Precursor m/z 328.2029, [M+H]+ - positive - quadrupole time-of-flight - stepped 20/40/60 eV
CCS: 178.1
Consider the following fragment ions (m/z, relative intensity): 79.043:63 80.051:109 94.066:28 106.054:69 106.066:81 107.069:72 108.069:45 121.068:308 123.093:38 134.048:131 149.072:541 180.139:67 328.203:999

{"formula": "C19H25N3O2", "smiles": "C(Cc1ccc(OC)cc1)C(C)NC(=O)NC(C)c1ccncc1"}
